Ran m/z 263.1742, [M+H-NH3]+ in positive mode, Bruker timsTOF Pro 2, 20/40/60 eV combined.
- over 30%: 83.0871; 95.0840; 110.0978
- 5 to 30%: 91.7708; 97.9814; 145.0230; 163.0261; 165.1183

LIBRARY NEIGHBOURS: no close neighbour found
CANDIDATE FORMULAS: C8H22FN9O (+1.2 ppm), C10H26ClN7 (-1.2 ppm), C15H25N3O2 (-4.3 ppm), C13H24F3N3 (+4.4 ppm), C12H26FN3O3 (-8.4 ppm); 7 CHNOPSFCl formulas within 10 ppm
FORMULA: C15H25N3O2
FRAGMENTS: 110.0978 C7H12N+; 95.0840 C7H11+; 83.0871 C6H11+
SMILES: NC(=O)CC1(CNC(=O)N2CCCC(C3CC3)C2)CC1
